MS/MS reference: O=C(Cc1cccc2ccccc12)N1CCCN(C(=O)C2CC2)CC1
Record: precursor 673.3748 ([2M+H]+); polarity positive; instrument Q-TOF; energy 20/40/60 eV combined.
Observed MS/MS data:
337.191 100
84.081 11
169.135 9
191.085 8
269.168 6
288.176 5
Collision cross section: 242.0
